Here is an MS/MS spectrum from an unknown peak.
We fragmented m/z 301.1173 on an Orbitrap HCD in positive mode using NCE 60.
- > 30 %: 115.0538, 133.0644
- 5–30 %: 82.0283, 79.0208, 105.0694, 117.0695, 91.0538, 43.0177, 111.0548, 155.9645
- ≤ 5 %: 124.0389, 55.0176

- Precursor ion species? [M+H]+
- Chemical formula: C16H16N2O4
- Functional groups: carboxylic acid, amide, benzene ring
- Top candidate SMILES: Cc1noc(C)c1C(=O)NC1(C(=O)O)CCc2ccccc21
